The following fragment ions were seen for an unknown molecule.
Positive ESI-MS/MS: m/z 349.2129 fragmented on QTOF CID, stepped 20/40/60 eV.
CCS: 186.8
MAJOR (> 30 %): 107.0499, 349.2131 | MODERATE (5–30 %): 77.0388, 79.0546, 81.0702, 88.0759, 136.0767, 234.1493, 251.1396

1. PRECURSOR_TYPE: [M+H]+
2. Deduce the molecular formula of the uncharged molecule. C19H28N2O4
3. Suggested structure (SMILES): O=C(CN(Cc1cccc(O)c1)C1CCC(O)CC1)N1CCOCC1
4. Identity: 2-[(4-hydroxycyclohexyl)[(3-hydroxyphenyl)methyl]amino]-1-(morpholin-4-yl)ethan-1-one
